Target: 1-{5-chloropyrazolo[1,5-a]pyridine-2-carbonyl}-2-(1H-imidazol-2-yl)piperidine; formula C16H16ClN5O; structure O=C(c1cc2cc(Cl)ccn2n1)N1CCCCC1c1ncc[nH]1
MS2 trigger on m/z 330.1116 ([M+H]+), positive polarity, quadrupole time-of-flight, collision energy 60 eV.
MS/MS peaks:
{"mz": 81.045, "i": 8}
{"mz": 106.053, "i": 6}
{"mz": 107.060, "i": 9}
{"mz": 115.030, "i": 7}
{"mz": 116.038, "i": 34}
{"mz": 119.061, "i": 11}
{"mz": 123.996, "i": 82}
{"mz": 133.077, "i": 4}
{"mz": 135.093, "i": 8}
{"mz": 151.007, "i": 90}
{"mz": 169.017, "i": 4}
{"mz": 179.002, "i": 100}
Ion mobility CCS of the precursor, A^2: 179.1
